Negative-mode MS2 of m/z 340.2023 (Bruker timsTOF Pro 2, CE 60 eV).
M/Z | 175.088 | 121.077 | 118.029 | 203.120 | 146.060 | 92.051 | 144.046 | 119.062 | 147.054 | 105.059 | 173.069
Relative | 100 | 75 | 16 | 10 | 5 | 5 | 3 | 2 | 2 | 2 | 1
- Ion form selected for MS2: [M-H]-
- Possible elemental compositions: C15H28ClN7 (+0.3 ppm), C20H27N3O2 (-2.2 ppm), C13H27N9S (-4.2 ppm), C15H30F3N3S (-4.9 ppm), C10H28FN9OS (-7.6 ppm); 26 CHNOPSFCl formulas within 10 ppm
- Which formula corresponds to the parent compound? C20H27N3O2
- Structure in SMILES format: O=C(NCc1cccc(NC(=O)C2CCC2)c1)NCC1CC=CCC1
